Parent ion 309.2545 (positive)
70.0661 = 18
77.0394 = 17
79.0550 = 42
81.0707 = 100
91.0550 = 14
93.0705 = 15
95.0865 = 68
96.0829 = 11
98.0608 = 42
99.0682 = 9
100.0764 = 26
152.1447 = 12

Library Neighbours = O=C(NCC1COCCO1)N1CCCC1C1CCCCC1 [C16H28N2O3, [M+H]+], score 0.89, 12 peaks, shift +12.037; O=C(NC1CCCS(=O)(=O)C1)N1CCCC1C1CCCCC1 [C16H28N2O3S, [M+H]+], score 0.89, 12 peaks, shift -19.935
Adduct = [M+H]+
Formula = C18H32N2O2
Fragments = 100.0764 C5H10NO+; 98.0608 C5H8NO+; 95.0865 C7H11+; 81.0707 C6H9+; 79.0550 C6H7+
Smiles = O=C(NCCC1CCCOC1)N1CCCC1CC1CCCC1
Instrument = Bruker timsTOF Pro 2
Collision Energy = 60 eV
Ccs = 179.7
